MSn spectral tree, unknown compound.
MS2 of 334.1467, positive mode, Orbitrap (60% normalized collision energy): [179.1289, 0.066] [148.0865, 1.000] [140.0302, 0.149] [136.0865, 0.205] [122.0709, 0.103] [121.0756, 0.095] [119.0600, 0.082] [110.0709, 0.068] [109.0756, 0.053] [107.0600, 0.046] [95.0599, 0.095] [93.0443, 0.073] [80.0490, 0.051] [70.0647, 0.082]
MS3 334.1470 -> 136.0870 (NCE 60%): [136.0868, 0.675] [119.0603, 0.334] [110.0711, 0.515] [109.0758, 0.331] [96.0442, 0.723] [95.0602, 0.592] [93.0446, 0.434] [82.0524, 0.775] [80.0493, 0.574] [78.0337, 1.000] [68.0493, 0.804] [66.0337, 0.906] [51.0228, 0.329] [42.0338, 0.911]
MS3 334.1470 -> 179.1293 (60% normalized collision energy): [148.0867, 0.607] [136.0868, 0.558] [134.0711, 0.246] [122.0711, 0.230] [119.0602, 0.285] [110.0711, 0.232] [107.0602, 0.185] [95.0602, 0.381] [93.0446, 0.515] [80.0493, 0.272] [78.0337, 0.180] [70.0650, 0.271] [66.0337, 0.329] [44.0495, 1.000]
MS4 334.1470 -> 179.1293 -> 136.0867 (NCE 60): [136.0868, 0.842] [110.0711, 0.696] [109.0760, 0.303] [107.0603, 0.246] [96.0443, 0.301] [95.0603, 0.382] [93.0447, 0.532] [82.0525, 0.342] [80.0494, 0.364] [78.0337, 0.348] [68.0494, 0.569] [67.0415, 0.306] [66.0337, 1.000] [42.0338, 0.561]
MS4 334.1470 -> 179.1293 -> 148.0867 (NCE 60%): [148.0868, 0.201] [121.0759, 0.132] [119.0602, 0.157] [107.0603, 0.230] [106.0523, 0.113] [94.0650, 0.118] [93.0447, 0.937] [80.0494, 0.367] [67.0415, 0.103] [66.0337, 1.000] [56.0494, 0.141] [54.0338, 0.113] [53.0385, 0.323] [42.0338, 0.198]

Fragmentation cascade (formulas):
C16H18F2N5O+ -(C9H8F2N2O)-> C7H10N3+
C16H18F2N5O+ -(C7H3F2NO)-> C9H15N4+ -(C2H5N)-> C7H10N3+
C16H18F2N5O+ -(C7H3F2NO)-> C9H15N4+ -(CH5N)-> C8H10N3+
Adduct	[M+H]+
Formula	C16H17F2N5O
Smiles	c1(F)cccc(F)c1NC(=O)N(C)C1CN(c2ccc(C)nn2)C1
